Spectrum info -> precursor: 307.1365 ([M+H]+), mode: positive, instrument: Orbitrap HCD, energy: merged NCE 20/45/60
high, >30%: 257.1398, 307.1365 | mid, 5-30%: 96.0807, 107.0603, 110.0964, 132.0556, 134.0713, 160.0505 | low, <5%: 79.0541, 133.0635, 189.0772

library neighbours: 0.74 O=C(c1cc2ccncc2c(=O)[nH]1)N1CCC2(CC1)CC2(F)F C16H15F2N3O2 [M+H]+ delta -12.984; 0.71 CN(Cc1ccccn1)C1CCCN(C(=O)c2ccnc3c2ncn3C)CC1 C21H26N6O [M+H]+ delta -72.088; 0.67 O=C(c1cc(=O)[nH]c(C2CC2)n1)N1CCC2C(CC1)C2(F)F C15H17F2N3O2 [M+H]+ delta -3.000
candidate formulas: C15H16F2N4O (0.0 ppm), C17H20ClFN2 (-2.2 ppm), C14H23FO4S (-2.9 ppm), C14H20F2O5 (+4.4 ppm); 17 CHNOPSFCl formulas within 5 ppm
formula: C15H16F2N4O
precursor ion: C15H17F2N4O+
smiles: O=C(Cn1ncc2ncccc21)N1CCC2(CC1)CC2(F)F
